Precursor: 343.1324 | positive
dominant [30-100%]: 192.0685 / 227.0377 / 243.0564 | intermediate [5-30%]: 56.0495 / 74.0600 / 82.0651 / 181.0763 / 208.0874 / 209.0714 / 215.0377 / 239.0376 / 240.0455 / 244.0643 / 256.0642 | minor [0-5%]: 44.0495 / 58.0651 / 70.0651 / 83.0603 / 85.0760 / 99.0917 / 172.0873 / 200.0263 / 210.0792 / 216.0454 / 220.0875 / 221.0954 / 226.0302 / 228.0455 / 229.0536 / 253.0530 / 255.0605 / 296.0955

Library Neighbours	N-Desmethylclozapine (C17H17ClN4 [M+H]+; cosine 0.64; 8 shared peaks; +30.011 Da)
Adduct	[M+H]+
Neutral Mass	342.1247
Formula	C18H19ClN4O
Class	Dibenzodiazepines
Groups	aniline nitrogen; benzene ring; piperazine; aryl chloride
Name	Clozapine N-oxide
Smiles	C[N+]1([O-])CCN(C2=Nc3cc(Cl)ccc3Nc3ccccc32)CC1
Instrument	Orbitrap ID-X
Collision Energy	NCE 60%
